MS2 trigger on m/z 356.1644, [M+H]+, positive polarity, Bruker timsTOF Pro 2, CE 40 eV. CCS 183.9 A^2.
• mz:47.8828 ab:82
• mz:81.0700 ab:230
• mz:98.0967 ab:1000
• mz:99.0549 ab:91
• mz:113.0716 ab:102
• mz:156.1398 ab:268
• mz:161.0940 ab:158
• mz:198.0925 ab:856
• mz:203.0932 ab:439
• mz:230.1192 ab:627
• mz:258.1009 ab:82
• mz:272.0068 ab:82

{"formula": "C16H25N3O4S", "fragments": "113.0716 C5H9N2O+, 99.0549 C4H7N2O+, 98.0967 C6H12N+, 81.0700 C6H9+", "smiles": "COC1CN(C(=O)CSC(C)C(=O)Nc2cc(C)on2)CCC1C"}
